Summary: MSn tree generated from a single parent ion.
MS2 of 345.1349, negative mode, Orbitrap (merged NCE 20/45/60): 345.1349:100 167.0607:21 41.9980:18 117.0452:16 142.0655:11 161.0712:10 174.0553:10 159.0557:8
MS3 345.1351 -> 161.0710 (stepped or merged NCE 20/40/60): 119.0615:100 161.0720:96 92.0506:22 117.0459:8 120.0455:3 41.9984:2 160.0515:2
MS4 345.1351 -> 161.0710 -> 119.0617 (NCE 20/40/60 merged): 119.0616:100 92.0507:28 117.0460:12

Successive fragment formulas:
C20H17N4O2- -(C11H8N2O)-> C9H9N2O- -(C2H2O)-> C7H7N2-
How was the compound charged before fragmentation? [M-H]-. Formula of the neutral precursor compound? C20H18N4O2. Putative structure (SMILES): CC(=O)Nc1ccc(C=NNC(=O)c2cc3ccccc3nc2C)cc1.
